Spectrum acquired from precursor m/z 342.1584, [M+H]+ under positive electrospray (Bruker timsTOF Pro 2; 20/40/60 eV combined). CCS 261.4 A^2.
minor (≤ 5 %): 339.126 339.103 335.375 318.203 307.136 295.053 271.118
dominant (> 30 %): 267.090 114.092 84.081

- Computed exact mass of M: 341.1506
- The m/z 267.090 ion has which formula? C13H16ClN2O2+
- Which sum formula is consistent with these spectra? C16H24ClN3O3
- IHD? 6
- Connectivity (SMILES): C1CN(CCNc2ccc(C(=O)NCCCO)cc2Cl)CCO1
